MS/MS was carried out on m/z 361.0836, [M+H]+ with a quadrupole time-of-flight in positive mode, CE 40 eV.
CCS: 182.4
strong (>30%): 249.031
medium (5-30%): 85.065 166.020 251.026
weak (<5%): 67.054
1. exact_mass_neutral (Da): 360.0755
2. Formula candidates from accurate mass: C17H19ClF2O2S (+0.2 ppm), C15H15F3N2O3S (+2.2 ppm), C15H18ClF5S (+7.0 ppm); 142 CHNOPSFCl formulas within 10 ppm
3. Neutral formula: C15H15F3N2O3S
4. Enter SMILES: O=C(Nc1nc2ccc(OCC(F)(F)F)cc2s1)C1CCOCC1
